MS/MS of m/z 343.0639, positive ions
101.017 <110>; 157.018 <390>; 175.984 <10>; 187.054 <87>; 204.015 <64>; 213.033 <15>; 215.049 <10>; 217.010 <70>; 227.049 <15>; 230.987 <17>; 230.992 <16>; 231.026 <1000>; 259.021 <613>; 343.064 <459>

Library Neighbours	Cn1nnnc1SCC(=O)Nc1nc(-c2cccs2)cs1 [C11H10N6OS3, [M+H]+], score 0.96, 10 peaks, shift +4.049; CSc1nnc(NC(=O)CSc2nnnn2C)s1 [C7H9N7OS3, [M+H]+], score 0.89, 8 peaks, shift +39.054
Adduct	[M+H]+
Formula	C11H14N6O3S2
Smiles	CCOC(=O)c1sc(NC(=O)CSc2nnnn2C)nc1C
Instrument	Orbitrap ID-X
Collision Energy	15% (normalized)
